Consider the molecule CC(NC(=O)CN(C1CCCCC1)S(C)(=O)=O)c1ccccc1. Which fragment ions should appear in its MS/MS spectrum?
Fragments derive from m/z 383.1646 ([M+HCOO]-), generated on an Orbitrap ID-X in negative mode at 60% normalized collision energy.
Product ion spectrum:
strong (> 30 %) at m/z 44.9977,78.9853 [CH3O2S-].
medium (5–30 %) at m/z 63.9619 [O2S-],259.1813 [C16H23N2O-].
